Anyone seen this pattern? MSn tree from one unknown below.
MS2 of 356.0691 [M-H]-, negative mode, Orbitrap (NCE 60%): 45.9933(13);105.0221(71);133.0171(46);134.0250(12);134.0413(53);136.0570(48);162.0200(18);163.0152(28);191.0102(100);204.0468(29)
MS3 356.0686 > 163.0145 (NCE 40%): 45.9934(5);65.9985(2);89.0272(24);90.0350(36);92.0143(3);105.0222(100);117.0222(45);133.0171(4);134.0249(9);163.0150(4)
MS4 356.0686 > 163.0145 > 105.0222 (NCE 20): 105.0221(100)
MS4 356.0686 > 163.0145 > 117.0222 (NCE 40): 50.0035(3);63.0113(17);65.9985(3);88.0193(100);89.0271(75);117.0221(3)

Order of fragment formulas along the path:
C17H11FN3O5- -(C10H8FNO2)-> C7H3N2O3- -(CNO2)-> C6H3NO-
C17H11FN3O5- -(C10H8FNO2)-> C7H3N2O3- -(NO2)-> C7H3NO-
1. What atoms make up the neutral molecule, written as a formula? C17H12FN3O5
2. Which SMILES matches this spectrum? O=C(Cn1c(=O)oc2cc([N+](=O)[O-])ccc21)N1CCc2ccc(F)cc21
